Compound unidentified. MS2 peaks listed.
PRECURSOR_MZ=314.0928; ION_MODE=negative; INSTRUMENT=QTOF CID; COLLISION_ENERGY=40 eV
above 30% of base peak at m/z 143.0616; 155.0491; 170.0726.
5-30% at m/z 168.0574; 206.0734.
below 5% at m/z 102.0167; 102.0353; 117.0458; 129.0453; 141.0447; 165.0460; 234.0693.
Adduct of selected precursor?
[M-H]-
Which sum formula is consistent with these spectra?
C14H13F4N3O
Canonical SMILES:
c1(C)cc(NC(=O)CCC(F)(F)F)n(-c2ccccc2F)n1
Structure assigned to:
4,4,4-trifluoro-N-[1-(2-fluorophenyl)-3-methyl-1H-pyrazol-5-yl]butanamide
